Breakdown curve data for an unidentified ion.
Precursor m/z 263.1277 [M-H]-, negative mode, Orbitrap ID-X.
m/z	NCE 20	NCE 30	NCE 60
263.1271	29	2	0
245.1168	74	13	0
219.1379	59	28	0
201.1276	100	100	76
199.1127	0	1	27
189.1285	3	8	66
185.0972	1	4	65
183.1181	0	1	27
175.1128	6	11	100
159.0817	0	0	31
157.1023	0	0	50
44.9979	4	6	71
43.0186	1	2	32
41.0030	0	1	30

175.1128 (C12H15O-) becomes the base peak at high energy, while 201.1276 (C14H17O-) holds that role at low energy.
{"fragments": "245.1168 C15H17O3-; 219.1379 C14H19O2-; 201.1276 C14H17O-; 199.1127 C14H15O-; 189.1285 C13H17O-; 185.0972 C13H13O-; 183.1181 C14H15-; 175.1128 C12H15O-", "formula": "C15H20O4", "class": "Terpene lactones", "smiles": "CC1=C2CC(C)(C)CC2C(O)C2=C(C1)C(=O)OC2O", "name": "Blennin B", "reported_from": "Lactarius blennius"}
